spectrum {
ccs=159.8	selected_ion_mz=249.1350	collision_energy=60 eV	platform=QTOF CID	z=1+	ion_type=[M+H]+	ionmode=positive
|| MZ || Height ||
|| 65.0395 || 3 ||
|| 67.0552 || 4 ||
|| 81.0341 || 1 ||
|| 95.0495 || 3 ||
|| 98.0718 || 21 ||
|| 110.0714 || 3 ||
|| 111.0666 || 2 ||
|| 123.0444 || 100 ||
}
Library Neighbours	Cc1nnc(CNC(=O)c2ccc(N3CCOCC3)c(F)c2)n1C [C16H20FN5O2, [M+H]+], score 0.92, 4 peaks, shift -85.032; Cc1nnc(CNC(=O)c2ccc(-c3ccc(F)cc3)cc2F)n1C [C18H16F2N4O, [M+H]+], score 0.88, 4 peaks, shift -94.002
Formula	C12H16N4O2
Rdbe	7
Groups	amide, furan
Smiles	Cc1coc(C)c1C(=O)NCc1nnc(C)n1C
